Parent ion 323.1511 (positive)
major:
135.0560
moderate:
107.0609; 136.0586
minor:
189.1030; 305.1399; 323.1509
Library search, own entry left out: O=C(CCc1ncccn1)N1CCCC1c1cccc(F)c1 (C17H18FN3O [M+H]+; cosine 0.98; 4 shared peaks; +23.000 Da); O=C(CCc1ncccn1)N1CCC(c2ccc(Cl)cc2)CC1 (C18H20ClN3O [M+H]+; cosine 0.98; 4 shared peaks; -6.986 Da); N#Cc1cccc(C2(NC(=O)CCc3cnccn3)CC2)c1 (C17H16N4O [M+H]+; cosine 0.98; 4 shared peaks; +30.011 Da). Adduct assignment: [M+H]+. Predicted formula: C18H18N4O2. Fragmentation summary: 135.0560 C7H7N2O+, 107.0609 C6H7N2+. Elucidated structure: Cc1coc(-c2cc(NC(=O)CCc3ccncn3)ccc2C)n1. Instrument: Bruker timsTOF Pro 2. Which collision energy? 20 eV. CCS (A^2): 182.9.
